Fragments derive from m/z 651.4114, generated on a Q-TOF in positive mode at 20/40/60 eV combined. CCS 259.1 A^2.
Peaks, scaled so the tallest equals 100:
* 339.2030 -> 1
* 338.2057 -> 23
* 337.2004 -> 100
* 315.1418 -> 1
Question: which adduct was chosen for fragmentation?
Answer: [2M+Na]+
Question: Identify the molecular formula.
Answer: C18H26N4O
